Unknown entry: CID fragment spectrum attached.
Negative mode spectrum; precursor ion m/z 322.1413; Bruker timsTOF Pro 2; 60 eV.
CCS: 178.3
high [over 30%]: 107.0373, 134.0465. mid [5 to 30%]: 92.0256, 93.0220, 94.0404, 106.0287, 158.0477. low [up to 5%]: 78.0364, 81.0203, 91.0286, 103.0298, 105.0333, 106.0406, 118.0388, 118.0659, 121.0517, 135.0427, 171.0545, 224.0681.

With [M-H]- as the ion type, we get M = 322.1413 + 1.0073 = 323.1486.
Taking C16H17N7O from the 34 candidates at 10 ppm (-2.7 ppm error, RDBE 12).
Candidate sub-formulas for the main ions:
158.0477 C7H4N5-, loss of C9H12N2O
134.0465 C5H4N5-, loss of C11H12N2O
118.0659 C8H8N-, loss of C8H8N6O
106.0287 C6H4NO-, loss of C10H12N6
78.0364 C5H4N-, loss of C11H12N6O
Which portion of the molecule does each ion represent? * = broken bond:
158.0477 *C(*)CNc1nccn2cnnc12
134.0465 *Nc1nccn2cnnc12
78.0364 *c1ccncc1
Identified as c1cc(C2C(CNc3nccn4cnnc34)CC(=O)N2C)ccn1 (molecular formula C16H17N7O).
Because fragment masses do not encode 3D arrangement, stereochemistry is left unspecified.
